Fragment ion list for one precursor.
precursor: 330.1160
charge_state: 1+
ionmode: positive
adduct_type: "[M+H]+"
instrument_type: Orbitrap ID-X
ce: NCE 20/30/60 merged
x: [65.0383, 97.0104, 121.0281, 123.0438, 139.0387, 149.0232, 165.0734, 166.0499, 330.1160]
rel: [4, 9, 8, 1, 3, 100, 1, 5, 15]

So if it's [M+H]+, the molecule itself is 330.1160 - 1.0073 = 329.1087 Da.
Accurate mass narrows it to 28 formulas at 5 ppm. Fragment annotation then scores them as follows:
C18H19NO3S +0.5 ppm, 100%
C15H20FNO4S -3.0 ppm, 100%
C13H19F4NO2S +4.4 ppm, 94%
Result: C18H19NO3S (+0.5 ppm, RDBE 10). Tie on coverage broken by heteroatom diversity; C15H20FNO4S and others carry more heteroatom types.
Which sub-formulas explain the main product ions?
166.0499 C8H8NO3+, loss of C10H12S
149.0232 C8H5O3+, loss of C10H15NS
121.0281 C7H5O2+, loss of C11H15NOS
97.0104 C5H5S+, loss of C13H15NO3
65.0383 C5H5+, loss of C13H15NO3S
The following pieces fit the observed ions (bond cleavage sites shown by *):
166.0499 *NC(=O)c1ccc2c(c1)OCO2
149.0232 *C(=O)c1ccc2c(c1)OCO2
121.0281 *c1ccc2c(c1)OCO2
65.0383 *C1(*)CCCC1
Conclusion: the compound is O=C(NCC1(c2ccsc2)CCCC1)c1ccc2c(c1)OCO2, formula C18H19NO3S.
